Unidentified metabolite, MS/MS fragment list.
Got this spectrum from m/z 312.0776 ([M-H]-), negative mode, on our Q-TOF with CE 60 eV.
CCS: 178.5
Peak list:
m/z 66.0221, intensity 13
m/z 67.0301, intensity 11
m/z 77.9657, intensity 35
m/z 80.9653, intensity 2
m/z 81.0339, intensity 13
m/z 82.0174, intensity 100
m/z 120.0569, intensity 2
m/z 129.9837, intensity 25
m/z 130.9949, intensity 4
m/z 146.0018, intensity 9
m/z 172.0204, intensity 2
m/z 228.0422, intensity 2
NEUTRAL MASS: 313.0845
PRECURSOR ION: C11H14N5O4S-
FRAGMENTS: 146.0018 C3H4N3O2S-, 81.0339 C5H5O-, 77.9657 NO2S-, 67.0301 C3H3N2-, 66.0221 C3H2N2-
FORMULA: C11H15N5O4S
RDBE: 7
GROUPS: sulfonamide, imidazole
SMILES: Cc1noc(C2CCC(CNS(=O)(=O)c3c[nH]cn3)O2)n1
